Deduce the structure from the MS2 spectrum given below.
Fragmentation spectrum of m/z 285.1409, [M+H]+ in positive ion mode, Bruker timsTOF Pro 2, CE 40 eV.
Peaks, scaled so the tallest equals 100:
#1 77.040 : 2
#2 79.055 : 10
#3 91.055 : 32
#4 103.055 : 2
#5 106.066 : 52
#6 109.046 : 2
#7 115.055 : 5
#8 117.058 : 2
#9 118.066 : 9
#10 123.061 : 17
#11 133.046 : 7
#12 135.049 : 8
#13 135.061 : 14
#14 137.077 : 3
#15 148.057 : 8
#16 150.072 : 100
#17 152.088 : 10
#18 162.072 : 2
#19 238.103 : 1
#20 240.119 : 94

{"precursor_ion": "C17H18FN2O+", "neutral_losses": "CH3NO (formamide (or NH3 + CO)) to 240.119", "formula": "C17H17FN2O", "smiles": "NC(C(=O)N1CCc2ccc(F)cc2C1)c1ccccc1"}
